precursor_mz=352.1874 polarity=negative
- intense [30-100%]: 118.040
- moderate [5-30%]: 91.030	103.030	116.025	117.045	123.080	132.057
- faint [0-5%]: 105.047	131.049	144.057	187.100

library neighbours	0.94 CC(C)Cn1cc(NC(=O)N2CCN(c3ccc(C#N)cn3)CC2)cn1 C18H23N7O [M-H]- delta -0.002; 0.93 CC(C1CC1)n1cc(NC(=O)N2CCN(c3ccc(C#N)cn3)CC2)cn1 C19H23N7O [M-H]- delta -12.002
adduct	[M-H]-
candidate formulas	C10H24FN9O4 (+3.3 ppm), C14H28FN3O6 (-4.4 ppm), C18H23N7O (-4.9 ppm), C15H32NO6P (-5.8 ppm); 34 CHNOPSFCl formulas within 10 ppm
formula	C18H23N7O
fragments	132.057 C7H6N3-, 118.040 C6H4N3-, 91.030 C5H3N2-
smiles	CCCc1cc(NC(=O)N2CCN(c3ccc(C#N)cn3)CC2)n(C)n1
name	4-(5-cyanopyridin-2-yl)-N-(1-methyl-3-propyl-1H-pyrazol-5-yl)piperazine-1-carboxamide
instrument	Bruker timsTOF Pro 2
collision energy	60 eV
ccs	198.7
